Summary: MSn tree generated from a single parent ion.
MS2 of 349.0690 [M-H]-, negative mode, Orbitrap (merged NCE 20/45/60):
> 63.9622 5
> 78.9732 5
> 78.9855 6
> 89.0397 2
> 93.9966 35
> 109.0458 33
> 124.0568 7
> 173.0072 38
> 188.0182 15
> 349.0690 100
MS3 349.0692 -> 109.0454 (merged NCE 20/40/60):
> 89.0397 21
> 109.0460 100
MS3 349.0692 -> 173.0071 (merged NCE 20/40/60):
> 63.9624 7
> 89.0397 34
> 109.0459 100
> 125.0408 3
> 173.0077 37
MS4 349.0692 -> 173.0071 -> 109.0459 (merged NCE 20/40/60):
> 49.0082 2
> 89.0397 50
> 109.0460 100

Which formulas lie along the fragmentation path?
C13H18FN2O4S2- -(C6H12N2O4S2)-> C7H6F-
- Neutral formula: C13H19FN2O4S2
- Enter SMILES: Cc1ccc(S(=O)(=O)N2CCCC(NS(C)(=O)=O)C2)cc1F
